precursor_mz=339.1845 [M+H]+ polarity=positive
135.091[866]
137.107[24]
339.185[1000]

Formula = C16H26N4O2S
Fragments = 135.091 C8H11N2+
Smiles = Cn1nc2c(c1CN1CCCN(S(=O)(=O)C3CC3)CC1)CCC2
Instrument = Orbitrap ID-X
Collision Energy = NCE 20
